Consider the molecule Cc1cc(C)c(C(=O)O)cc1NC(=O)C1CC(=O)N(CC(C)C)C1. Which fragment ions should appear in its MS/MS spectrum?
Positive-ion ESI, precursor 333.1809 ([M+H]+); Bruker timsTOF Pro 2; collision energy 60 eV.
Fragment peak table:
strong (>30%): 86.097 [C5H12N+] 120.082 [C8H10N+] 156.082 [C11H10N+] 174.092 [C11H12NO+] 202.086 [C12H12NO2+]
medium (5-30%): 77.040 [C6H5+] 84.045 [C4H6NO+] 84.081 [C5H10N+] 91.054 [C7H7+] 93.058 [C6H7N+] 93.072 [C7H9+] 103.055 [C8H7+] 103.061 121.065 [C8H9O+] 131.075 [C9H9N+] 146.061 [C9H8NO+] 146.098 [C10H12N+] 154.067 [C11H8N+] 159.068 [C10H9NO+] 160.075 [C10H10NO+]
Collision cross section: 183.5
